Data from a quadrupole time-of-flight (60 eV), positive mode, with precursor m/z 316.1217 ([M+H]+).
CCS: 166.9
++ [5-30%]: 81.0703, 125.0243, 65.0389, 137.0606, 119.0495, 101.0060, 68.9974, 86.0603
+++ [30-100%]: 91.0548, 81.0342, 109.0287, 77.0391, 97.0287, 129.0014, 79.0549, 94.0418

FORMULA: C14H21NO5S
SMILES: CCOc1ccc(OCC)c(S(=O)(=O)N2CCOCC2)c1
NAME: 4-(2,5-diethoxybenzenesulfonyl)morpholine
